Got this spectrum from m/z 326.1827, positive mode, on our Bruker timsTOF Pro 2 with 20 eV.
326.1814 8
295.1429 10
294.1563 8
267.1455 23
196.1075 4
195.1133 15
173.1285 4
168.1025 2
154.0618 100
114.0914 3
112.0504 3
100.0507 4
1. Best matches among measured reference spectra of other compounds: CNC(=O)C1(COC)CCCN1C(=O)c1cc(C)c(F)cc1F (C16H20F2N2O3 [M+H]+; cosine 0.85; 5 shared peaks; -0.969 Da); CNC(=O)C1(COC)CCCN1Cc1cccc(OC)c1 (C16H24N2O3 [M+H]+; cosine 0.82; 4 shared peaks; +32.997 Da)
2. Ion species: [M+H]+
3. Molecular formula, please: C14H23N5O4
4. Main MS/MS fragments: 267.1455 C12H19N4O3+, 195.1133 C10H15N2O2+, 154.0618 C6H8N3O2+
5. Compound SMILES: CNC(=O)C1(COC)CCCN1C(=O)CCn1ncn(C)c1=O
